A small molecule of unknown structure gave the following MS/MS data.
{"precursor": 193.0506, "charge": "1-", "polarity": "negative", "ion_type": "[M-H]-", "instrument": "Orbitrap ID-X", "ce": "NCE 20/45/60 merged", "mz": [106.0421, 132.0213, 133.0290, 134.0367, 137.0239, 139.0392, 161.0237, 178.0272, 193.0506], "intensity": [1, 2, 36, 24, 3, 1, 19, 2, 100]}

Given [M-H]-, one obtains M = 193.0506 + 1.0073 = 194.0579 Da.
A 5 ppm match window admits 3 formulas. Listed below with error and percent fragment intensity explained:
C10H10O4 -0.2 ppm, 100%
C8H12F2OS +0.9 ppm, 27%
C5H11ClN4O2 +4.2 ppm, 77%
Formula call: C10H10O4 | -0.2 ppm | RDBE 6
Product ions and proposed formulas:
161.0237 C9H5O3-, loss of methanol (CH4O)
134.0367 C8H6O2-, loss of C2H3O2
133.0290 C8H5O2-, loss of C2H4O2
Here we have Methyl caffeate, C10H10O4, whose SMILES is COC(=O)C=Cc1ccc(O)c(O)c1.
State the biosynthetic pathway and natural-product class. Shikimates and Phenylpropanoids; Phenylpropanoids (C6-C3); Cinnamic acids and derivatives
